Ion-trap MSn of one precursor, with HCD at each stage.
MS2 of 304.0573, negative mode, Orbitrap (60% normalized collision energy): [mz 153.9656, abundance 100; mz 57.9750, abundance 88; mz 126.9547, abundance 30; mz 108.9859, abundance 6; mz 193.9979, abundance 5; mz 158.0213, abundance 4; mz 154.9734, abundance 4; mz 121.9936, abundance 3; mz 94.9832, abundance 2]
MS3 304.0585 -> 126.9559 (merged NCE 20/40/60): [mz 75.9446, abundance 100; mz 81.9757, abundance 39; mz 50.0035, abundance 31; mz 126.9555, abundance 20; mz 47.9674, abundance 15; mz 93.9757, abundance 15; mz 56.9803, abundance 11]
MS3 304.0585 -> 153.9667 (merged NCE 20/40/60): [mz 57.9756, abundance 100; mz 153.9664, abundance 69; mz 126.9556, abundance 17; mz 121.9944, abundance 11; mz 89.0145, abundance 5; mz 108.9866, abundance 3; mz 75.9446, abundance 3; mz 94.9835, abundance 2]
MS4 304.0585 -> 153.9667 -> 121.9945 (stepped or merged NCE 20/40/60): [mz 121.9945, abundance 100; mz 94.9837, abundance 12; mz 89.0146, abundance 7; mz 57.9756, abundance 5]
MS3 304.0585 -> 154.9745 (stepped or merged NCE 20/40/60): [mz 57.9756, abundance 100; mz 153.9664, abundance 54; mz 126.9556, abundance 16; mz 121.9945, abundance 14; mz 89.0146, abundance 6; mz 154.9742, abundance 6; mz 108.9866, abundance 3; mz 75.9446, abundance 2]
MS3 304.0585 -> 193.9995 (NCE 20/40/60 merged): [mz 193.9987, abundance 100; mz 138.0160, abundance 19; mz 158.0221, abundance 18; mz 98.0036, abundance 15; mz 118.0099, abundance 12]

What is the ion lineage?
C14H14N3OS2- -(C9H12NO)-> C5H2N2S2- -(S)-> C5H2N2S-
C14H14N3OS2- -(C9H11NO)-> C5H3N2S2-
ADDUCT	[M-H]-
FORMULA	C14H15N3OS2
SMILES	COc1c(C)cnc(CSc2nc3sccc3[nH]2)c1C
